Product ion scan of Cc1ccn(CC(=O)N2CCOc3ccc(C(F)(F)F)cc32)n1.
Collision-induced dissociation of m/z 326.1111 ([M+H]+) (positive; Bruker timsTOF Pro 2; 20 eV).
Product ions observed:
|ProductMz|Height|Annotation|
|:---|:---|:---|
|95.0605|24|C5H7N2+|
|109.0764|2||
|135.0810|18||
|196.0575|4||
|216.0638|3|C10H9F3NO+|
|306.1051|100|C15H14F2N3O2+|
|326.1114|79|C15H15F3N3O2+|
CCS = 170.3
